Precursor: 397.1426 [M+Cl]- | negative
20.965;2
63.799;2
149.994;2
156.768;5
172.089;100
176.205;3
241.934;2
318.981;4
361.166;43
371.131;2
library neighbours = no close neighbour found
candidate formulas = C12H28ClFN4O5 (-0.1 ppm), C18H26ClF3N2 (-1.3 ppm), C21H22N4O2 (-3.0 ppm), C15H27ClF4N2O (-4.4 ppm); 66 CHNOPSFCl formulas within 10 ppm
formula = C21H22N4O2
rdbe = 13
smiles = C(CC(=O)Nc1ccnn1Cc1ccccc1)(NC(C)=O)c1ccccc1
instrument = Bruker timsTOF Pro 2
collision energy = 20/40/60 eV combined
ccs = 275.6
